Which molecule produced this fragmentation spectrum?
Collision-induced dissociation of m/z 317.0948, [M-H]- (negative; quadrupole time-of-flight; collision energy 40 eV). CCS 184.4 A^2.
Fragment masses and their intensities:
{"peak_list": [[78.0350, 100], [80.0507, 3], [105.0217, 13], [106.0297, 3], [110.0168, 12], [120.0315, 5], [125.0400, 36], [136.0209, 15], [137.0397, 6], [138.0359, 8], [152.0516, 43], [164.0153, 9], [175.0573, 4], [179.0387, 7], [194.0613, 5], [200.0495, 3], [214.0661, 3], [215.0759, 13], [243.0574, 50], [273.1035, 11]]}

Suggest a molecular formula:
C16H15FN2O4
Title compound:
6-{[1-(3-fluoro-4-methoxyphenyl)ethyl]carbamoyl}pyridine-2-carboxylic acid
Connectivity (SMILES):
COc1ccc(C(C)NC(=O)c2cccc(C(=O)O)n2)cc1F
